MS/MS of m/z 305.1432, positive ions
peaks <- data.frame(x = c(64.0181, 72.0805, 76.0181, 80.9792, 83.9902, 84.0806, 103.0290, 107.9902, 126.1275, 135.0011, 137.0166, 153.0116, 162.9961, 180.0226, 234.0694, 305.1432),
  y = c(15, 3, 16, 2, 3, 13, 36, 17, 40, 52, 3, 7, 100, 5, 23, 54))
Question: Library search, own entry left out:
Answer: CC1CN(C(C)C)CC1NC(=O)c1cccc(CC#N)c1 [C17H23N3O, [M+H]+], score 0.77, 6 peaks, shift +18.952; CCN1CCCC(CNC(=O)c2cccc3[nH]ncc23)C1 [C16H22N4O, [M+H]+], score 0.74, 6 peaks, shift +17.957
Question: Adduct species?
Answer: [M+H]+
Question: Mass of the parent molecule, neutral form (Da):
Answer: 304.1358
Question: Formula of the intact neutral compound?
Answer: C15H20N4OS
Question: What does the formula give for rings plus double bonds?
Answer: 8
Question: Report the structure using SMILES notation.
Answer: O=C(NCCCCN1CCCC1)c1ccc2nsnc2c1
Question: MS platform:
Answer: Orbitrap ID-X, MSn scans merged into one pseudo-MS2
Question: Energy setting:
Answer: NCE 20/40/45/60 merged
